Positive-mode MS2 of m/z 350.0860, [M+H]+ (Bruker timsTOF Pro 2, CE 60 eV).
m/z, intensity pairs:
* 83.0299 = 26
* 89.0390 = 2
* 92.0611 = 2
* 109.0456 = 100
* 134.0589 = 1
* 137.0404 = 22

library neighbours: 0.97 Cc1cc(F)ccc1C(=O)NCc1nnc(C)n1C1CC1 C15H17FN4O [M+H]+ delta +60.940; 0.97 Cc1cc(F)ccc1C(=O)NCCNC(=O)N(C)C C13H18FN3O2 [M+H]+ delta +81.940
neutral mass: 349.0784
formula: C17H16FNO4S
diagnostic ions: 109.0456 = fluorobenzyl
smiles: O=C(CS(=O)Cc1cc(F)cc2c1OCOC2)Nc1ccccc1
name: 2-[(6-fluoro-2,4-dihydro-1,3-benzodioxin-8-yl)methanesulfinyl]-N-phenylacetamide
